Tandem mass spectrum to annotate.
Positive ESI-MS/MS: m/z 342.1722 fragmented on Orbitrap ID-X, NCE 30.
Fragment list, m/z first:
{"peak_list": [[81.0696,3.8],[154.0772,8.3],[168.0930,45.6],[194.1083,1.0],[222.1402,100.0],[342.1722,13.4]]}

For [M+H]+ the neutral molecule weighs 342.1722 - 1.0073 = 341.1649.
Accurate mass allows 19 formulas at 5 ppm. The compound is C18H20FN5O (-0.8 ppm, 11 rings plus double bonds).
Interpretation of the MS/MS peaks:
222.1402 C12H17FN3+, loss of C6H4N2O
168.0930 C8H11FN3+, loss of C10H10N2O
154.0772 C7H9FN3+, loss of C11H12N2O
81.0696 C6H9+, loss of C12H12FN5O
Final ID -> O(CC1CCCN(c2ncnc(CC)c2F)C1)c1cc(C#N)ccn1 | C18H20FN5O
